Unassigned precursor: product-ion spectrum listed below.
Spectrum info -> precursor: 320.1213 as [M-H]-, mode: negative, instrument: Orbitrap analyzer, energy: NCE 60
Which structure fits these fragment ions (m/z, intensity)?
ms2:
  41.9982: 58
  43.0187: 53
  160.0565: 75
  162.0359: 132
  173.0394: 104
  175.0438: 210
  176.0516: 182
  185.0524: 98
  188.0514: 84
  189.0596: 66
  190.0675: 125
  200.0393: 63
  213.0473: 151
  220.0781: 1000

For [M-H]- the neutral molecule weighs 320.1213 + 1.0073 = 321.1286.
How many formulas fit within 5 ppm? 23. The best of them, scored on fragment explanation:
C16H17F2N3O2 -1.0 ppm, 96%
C7H19F3N7O2P -1.3 ppm, 84%
C11H18ClF2N7 +1.7 ppm, 88%
C17H21FNO2P -2.5 ppm, 96%
C12H24N3O3PS +3.0 ppm, 96%
Parsimony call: C16H17F2N3O2 (-1.0 ppm, RDBE 9) beats C17H21FNO2P, which covers the fragments equally but needs more heteroatom kinds.
Product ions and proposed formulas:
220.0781 C12H11FNO2-, loss of C4H5FN2
213.0473 C12H6FN2O-, loss of C4H10FNO
176.0516 C10H7FNO-, loss of C6H9FN2O
175.0438 C10H6FNO-, loss of C6H10FN2O
162.0359 C9H5FNO-, loss of C7H11FN2O
Thus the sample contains 4-(2,4-difluorophenyl)-N-(1-methyl-1H-pyrazol-4-yl)oxane-4-carboxamide (C16H17F2N3O2), drawn as Cn1cc(NC(=O)C2(c3ccc(F)cc3F)CCOCC2)cn1.
Be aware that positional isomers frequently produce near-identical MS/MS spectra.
